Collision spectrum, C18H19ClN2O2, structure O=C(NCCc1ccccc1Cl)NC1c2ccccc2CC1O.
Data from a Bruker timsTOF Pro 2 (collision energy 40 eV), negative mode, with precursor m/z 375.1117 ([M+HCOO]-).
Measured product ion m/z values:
{"mz_array": [125.015, 128.050, 130.066, 148.076, 173.072, 174.055, 311.097],
 "intensity_array": [6, 2, 100, 38, 15, 2, 15]}
Collision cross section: 187.2
